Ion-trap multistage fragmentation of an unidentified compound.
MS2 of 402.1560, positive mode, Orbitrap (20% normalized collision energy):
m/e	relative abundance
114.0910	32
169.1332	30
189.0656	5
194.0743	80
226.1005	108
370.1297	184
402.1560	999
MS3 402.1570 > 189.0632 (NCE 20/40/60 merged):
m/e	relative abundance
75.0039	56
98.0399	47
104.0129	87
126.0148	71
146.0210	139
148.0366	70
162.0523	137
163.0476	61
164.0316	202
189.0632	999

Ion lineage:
C17H23F3N5OS+ -(C9H15N3OS)-> C8H8F3N2+
{"adduct": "[M+H]+", "formula": "C17H22F3N5OS", "smiles": "COCc1nsc(N2CCC(CN(C)c3cc(C(F)(F)F)ccn3)CC2)n1"}
